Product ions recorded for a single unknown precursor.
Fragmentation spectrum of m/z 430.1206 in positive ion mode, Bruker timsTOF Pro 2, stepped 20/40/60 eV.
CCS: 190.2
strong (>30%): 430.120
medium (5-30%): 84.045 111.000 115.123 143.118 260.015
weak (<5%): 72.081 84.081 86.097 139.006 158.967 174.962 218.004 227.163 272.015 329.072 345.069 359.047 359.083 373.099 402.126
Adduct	[M+H]+
Formula	C18H24ClN3O5S
Smiles	CCN1CCCN(C(=O)C2CN(S(=O)(=O)c3ccccc3Cl)CCO2)CC1=O
